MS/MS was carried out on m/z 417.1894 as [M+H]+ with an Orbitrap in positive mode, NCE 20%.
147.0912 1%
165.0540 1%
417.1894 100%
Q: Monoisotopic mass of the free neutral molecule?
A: 416.1824
Q: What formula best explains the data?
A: C22H23F3N4O
Q: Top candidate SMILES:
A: Cn1nc(C2CCN(Cc3cccc(C(F)(F)F)c3)CC2)n(-c2ccccc2)c1=O
